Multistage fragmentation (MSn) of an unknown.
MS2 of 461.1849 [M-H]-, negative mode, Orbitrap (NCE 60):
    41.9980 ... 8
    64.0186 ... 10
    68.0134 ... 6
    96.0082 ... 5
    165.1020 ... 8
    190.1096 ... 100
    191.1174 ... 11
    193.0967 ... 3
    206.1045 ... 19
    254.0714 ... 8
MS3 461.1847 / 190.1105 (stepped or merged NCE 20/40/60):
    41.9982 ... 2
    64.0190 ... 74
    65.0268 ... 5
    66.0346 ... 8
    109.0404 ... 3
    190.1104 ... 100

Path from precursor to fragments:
C22H29N4O5S-, minus C11H15N2O4S gives C11H14N2O-
{"formula": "C22H30N4O5S", "smiles": "O=C(NCc1ccco1)C1CCCN(S(=O)(=O)c2c[nH]c(C(=O)N3CCCCCC3)c2)C1", "name": "1-{[5-(AZEPANE-1-CARBONYL)-1H-PYRROL-3-YL]SULFONYL}-N-[(FURAN-2-YL)METHYL]PIPERIDINE-3-CARBOXAMIDE"}
